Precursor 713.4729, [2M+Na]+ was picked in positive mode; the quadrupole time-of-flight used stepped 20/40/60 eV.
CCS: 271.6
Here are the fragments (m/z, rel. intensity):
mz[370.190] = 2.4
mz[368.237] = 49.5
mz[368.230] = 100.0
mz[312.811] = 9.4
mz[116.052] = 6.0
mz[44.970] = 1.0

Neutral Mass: 345.2416
Formula: C20H31N3O2
Fragments: 368.230 C20H31N3NaO2+
